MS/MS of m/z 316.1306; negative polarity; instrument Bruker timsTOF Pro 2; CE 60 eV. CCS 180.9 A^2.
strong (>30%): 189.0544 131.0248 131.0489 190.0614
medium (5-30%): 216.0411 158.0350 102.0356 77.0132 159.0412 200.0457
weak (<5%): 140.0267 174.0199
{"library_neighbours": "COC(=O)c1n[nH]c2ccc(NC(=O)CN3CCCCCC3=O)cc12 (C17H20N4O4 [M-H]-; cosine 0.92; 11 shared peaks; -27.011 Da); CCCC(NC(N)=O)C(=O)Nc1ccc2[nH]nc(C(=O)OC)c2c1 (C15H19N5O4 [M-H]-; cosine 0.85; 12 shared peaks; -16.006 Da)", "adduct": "[M-H]-", "neutral_mass": "317.1376", "formula": "C16H19N3O4", "fragments": "216.0411 C10H6N3O3-; 200.0457 C10H6N3O2-; 158.0350 C8H4N3O-; 140.0267 C8H2N3-; 131.0248 C7H3N2O-; 102.0356 C7H4N-", "smiles": "COC(=O)c1n[nH]c2ccc(NC(=O)COC3CCCC3)cc12", "name": "methyl 5-[2-(cyclopentyloxy)acetamido]-1H-indazole-3-carboxylate"}
